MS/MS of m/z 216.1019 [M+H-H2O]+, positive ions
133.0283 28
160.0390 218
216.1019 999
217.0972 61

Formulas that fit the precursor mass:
C13H15NO3 (0.0 ppm), C11H17F2NS (+0.9 ppm), C6H15N7OS (-3.0 ppm), C7H16N5O2P (+4.4 ppm); 6 CHNOPSFCl formulas within 5 ppm
Empirical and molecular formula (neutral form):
C13H15NO3
What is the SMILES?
O=C(O)c1ccccc1C(=O)N1CCCCC1
Which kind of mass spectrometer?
Orbitrap ID-X
Energy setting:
NCE 20%
